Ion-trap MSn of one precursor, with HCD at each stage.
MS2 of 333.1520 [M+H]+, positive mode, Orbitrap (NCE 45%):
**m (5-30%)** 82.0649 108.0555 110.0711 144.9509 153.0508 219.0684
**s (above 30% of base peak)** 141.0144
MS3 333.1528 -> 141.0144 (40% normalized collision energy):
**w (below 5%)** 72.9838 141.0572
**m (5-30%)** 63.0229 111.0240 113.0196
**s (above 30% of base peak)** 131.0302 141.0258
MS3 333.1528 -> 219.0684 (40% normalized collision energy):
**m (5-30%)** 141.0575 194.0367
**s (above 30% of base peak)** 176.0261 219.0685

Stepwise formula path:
C17H19F2N4O+ -(C10H16N4)-> C7H3F2O+
1. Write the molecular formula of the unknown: C17H18F2N4O
2. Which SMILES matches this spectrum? O=C(c1cc(F)cc(F)c1)N1CCC(c2nncn2C2CC2)CC1
